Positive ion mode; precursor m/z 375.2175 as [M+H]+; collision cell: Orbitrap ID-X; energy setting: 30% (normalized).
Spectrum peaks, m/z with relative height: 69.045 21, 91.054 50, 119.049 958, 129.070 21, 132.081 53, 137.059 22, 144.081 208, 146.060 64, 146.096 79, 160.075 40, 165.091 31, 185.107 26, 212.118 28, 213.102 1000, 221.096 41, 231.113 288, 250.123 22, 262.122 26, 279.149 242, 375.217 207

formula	C23H26N4O
smiles	Cc1cc(C)n(Cc2cccc(C(=O)N3CC(N)C(c4ccccc4)C3)c2)n1
